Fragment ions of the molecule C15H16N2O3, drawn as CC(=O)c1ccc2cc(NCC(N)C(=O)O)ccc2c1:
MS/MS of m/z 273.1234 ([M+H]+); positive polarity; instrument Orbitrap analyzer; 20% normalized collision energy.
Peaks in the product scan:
High | 273.1239 [C15H17N2O3+]; 210.0917 [C14H12NO+]; 198.0916 [C13H12NO+]; 186.0916 [C12H12NO+]; 168.0810 [C12H10N+]
Mid | 256.0971 [C15H14NO3+]; 255.1132 [C15H15N2O2+]; 156.0809 [C11H10N+]; 144.0809 [C10H10N+]; 88.0393 [C3H6NO2+]; 76.0393 [C2H6NO2+]; 43.0180 [C2H3O+]
